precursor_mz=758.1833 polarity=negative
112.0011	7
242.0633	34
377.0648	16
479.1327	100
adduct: [M+Cl]-
formula: C34H36F3NO13
rdbe: 16
class: Phenylpropanoids and polyketides / Anthracyclines
groups: ester, amide, ketone, phenol, alcohol, methoxy, benzene ring
smiles: CCCCC(=O)OCC(=O)C1(O)Cc2c(O)c3c(c(O)c2C(OC2CC(NC(=O)C(F)(F)F)C(O)C(C)O2)C1)C(=O)c1c(OC)cccc1C3=O
name: Valrubicin
instrument: Orbitrap ID-X
collision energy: NCE 20
